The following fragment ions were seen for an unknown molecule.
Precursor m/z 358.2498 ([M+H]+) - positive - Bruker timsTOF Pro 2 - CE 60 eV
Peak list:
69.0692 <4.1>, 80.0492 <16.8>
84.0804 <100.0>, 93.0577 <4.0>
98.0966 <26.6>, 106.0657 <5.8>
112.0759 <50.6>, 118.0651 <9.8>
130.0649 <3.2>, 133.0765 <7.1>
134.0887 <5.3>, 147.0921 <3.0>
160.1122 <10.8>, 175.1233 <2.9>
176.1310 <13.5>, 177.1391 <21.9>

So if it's [M+H]+, the molecule itself is 358.2498 - 1.0073 = 357.2425 Da.
Formula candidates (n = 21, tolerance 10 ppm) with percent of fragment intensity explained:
C18H32FN3O3 -0.7 ppm, 47%
C21H31N3O2 +2.5 ppm, 59%
C14H28FN9O +6.8 ppm, 60%
Equal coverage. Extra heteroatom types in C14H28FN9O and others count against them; C21H31N3O2 stands (+2.5 ppm, RDBE 8).
Major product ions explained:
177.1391 C11H17N2+, loss of C10H15NO2
176.1310 C11H16N2+, loss of C10H16NO2
160.1122 C11H14N+, loss of C10H18N2O2
112.0759 C6H10NO+, loss of C15H22N2O
98.0966 C6H12N+, loss of C15H20N2O2
84.0804 C5H10N+, loss of C16H22N2O2; tetrahydropyridinium (piperidine type)
80.0492 C5H6N+, loss of C16H26N2O2
For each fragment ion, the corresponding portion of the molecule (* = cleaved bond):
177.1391 *N1CCCCCC1c1ccncc1
176.1310 *N1CCCCCC1c1ccncc1
160.1122 *CCCCCC(*)c1ccncc1
98.0966 *C1CCCCCN1*
This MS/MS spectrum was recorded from CC(C)C(=O)N1CCCC(C(=O)N2CCCCCC2c2ccncc2)C1, which has the formula C21H31N3O2.
